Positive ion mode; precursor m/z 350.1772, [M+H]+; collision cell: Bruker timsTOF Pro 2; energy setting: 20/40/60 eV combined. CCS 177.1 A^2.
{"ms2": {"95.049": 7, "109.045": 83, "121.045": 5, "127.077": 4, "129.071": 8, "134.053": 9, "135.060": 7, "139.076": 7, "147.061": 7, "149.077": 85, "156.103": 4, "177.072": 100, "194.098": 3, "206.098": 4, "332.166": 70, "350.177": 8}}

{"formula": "C19H24FNO4", "smiles": "O=C(O)C(CNC(=O)C1(Cc2ccccc2F)CC1)C1CCOCC1", "name": "3-({1-[(2-fluorophenyl)methyl]cyclopropyl}formamido)-2-(oxan-4-yl)propanoic acid"}
